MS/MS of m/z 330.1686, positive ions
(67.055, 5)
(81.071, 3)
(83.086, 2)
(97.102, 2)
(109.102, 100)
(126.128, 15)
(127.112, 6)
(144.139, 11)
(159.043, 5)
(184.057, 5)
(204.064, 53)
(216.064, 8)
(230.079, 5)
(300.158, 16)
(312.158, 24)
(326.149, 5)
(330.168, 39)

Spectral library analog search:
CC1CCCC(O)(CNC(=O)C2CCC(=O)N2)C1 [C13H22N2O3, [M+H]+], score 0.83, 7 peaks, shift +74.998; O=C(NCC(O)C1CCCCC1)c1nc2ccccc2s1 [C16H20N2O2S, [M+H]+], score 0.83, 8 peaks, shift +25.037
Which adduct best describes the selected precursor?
[M+H]+
What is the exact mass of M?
329.1603
From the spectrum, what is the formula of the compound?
C17H22F3NO2
Product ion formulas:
312.158 C17H21F3NO+, 300.158 C16H21F3NO+, 204.064 C9H9F3NO+, 126.128 C8H16N+, 109.102 C8H13+
Candidate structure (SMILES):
CC1CC(CCNC(=O)Cc2cccc(C(F)(F)F)c2)CCO1
Annotated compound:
N-[2-(2-methyloxan-4-yl)ethyl]-2-[3-(trifluoromethyl)phenyl]acetamide
Which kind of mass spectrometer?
Bruker timsTOF Pro 2
Collision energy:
20 eV
Collision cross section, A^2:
177.2
